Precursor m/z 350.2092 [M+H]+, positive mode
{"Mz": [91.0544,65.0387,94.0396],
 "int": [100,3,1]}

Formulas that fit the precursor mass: C19H23N7 (+1.2 ppm), C15H28F5NO2 (-6.0 ppm), C15H29ClFN5O (-7.3 ppm); 30 CHNOPSFCl formulas within 10 ppm. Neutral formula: C19H23N7. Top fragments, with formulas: 91.0544 C7H7+. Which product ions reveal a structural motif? 91.0544 = benzyl/tropylium. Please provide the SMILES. c1ccc(CN2CCCC2C2CCCN2c2ccc3nnnn3n2)cc1. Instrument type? Bruker timsTOF Pro 2. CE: 60 eV. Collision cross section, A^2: 178.5.
